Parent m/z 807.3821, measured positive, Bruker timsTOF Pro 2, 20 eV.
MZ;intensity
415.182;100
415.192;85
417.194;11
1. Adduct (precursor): [2M+Na]+
2. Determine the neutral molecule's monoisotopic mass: 392.1961
3. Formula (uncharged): C21H24N6O2
